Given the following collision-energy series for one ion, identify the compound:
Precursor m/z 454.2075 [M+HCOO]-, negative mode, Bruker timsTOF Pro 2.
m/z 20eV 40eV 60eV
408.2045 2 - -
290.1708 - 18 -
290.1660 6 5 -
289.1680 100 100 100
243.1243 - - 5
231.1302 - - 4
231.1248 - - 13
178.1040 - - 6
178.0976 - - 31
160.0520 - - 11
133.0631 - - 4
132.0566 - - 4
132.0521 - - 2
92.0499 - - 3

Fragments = 289.1680 C15H21N4O2-, 231.1248 C12H15N4O-, 178.0976 C9H12N3O-, 160.0520 C8H6N3O-
Formula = C22H27N5O3
Smiles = O=C(Nc1ccc(N2CCOCC2)nc1)C1CCN(C(=O)Nc2ccccc2)CC1
